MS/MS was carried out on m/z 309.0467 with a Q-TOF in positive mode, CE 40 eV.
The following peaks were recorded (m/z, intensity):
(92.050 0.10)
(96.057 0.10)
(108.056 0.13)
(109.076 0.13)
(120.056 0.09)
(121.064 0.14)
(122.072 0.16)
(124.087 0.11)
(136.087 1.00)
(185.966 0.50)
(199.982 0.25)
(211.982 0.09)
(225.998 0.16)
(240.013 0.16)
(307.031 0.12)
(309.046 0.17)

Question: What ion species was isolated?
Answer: [M+H]+
Question: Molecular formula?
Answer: C11H13BrN6
Question: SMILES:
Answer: Brc1cnc(N2CCCC(c3nnc[nH]3)C2)nc1
